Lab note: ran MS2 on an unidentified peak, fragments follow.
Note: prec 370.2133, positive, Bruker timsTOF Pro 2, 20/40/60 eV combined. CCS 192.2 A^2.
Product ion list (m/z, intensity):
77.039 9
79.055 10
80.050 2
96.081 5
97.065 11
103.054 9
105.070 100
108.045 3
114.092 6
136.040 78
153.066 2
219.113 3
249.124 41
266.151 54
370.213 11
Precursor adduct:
[M+H]+
Molecular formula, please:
C21H27N3O3
Best-matching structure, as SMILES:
Cc1cc(=O)[nH]cc1C(=O)NCC1(NC(C)c2ccccc2)CCOCC1
Compound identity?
4-methyl-6-oxo-N-({4-[(1-phenylethyl)amino]oxan-4-yl}methyl)-1,6-dihydropyridine-3-carboxamide
